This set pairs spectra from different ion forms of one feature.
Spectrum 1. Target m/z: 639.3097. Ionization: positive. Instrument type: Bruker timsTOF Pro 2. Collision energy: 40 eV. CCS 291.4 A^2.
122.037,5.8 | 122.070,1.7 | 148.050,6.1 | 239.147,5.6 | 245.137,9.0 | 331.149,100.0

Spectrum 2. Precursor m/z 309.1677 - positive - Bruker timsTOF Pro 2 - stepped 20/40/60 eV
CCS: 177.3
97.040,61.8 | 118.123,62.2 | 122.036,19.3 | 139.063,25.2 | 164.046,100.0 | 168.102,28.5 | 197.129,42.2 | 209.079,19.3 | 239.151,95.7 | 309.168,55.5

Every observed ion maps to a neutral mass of 308.1602 from 639.3097 as [2M+Na]+; 308.1604 from 309.1677 as [M+H]+.
1. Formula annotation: C13H20N6O3
2. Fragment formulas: from the [M+H]+ precursor, 209.079 C7H9N6O2+, 139.063 C5H7N4O+, 118.123 C6H16NO+, 97.040 C4H5N2O+
3. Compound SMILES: Cc1nc(Cn2cc(C(=O)NC(CO)C(C)(C)C)nn2)no1
